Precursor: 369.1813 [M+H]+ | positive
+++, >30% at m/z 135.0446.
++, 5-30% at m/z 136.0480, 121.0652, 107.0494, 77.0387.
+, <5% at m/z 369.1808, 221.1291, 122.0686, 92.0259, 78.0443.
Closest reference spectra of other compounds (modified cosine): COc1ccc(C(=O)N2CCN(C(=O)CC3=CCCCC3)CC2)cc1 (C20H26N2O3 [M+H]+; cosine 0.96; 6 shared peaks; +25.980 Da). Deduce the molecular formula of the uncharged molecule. C21H24N2O4. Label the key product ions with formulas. 135.0446 C8H7O2+; 121.0652 C8H9O+; 77.0387 C6H5+. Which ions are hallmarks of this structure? 135.0446 = methylenedioxybenzyl or methoxybenzoyl; 121.0652 = methoxybenzyl; 107.0494 = hydroxybenzyl; 77.0387 = phenyl. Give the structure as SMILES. COc1ccc(CC(=O)N2CCN(C(=O)c3ccc(OC)cc3)CC2)cc1. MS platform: Bruker timsTOF Pro 2. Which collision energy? 20/40/60 eV combined. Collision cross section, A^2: 191.0.
